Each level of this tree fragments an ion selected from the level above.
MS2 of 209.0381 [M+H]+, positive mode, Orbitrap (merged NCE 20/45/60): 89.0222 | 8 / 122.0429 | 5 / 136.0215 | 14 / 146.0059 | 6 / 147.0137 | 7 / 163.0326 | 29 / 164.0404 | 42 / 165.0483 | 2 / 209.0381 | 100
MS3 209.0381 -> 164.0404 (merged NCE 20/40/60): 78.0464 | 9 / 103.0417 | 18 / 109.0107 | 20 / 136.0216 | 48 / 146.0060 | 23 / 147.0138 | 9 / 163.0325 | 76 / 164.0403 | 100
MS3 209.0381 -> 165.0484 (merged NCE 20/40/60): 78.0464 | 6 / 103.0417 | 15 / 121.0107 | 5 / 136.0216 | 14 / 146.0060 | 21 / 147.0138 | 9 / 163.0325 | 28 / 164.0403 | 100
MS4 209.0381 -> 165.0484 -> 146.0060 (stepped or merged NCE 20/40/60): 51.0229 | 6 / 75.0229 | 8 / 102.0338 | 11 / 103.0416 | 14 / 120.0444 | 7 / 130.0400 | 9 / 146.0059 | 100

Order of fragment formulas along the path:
C9H9N2O2S+ -(CHO2)-> C8H8N2S+
C9H9N2O2S+ -(CO2)-> C8H9N2S+ -(H5N)-> C8H4NS+
Formula: C9H8N2O2S
Smiles: Nc1nc2ccc(CC(=O)O)cc2s1
